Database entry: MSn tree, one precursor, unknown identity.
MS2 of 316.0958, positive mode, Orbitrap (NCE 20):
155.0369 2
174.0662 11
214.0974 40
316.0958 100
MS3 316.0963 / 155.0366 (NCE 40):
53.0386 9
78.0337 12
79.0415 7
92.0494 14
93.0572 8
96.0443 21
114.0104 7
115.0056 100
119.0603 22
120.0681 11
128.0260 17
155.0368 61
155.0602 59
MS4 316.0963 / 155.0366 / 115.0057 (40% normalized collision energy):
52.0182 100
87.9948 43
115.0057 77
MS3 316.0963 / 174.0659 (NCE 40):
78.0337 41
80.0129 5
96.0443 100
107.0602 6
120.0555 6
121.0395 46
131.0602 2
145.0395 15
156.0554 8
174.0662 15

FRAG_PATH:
C15H15ClN5O+, minus C8H7N3O gives C7H8ClN2+, minus C3H4 gives C4H4ClN2+
C15H15ClN5O+, minus C6H7ClN2 gives C9H8N3O+
Adduct	[M+H]+
Formula	C15H14ClN5O
Smiles	O=c1cc(N2CC(Cn3cc(Cl)cn3)C2)nc2ccccn12
